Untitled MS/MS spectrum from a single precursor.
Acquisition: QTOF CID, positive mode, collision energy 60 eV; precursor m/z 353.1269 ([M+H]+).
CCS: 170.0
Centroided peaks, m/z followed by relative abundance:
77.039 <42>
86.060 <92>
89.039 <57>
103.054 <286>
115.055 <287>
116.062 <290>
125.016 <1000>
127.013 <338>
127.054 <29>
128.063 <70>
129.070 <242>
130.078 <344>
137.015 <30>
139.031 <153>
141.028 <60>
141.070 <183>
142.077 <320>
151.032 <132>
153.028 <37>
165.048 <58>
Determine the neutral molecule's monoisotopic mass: 352.1190
Key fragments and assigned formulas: 142.077 C11H10+, 141.070 C11H9+, 130.078 C10H10+, 129.070 C10H9+, 125.016 C7H6Cl+, 116.062 C9H8+, 115.055 C9H7+, 103.054 C8H7+
To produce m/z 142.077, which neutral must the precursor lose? C6H12ClN2O4
Fingerprint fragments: 125.016 = chlorobenzyl
What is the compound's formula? C17H21ClN2O4
What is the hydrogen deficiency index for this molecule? 8
Which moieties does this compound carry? amide; benzene ring; morpholine; aryl chloride
Putative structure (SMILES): NC(=O)C1CN(C(=O)C2(c3ccccc3Cl)CCOCC2)CCO1
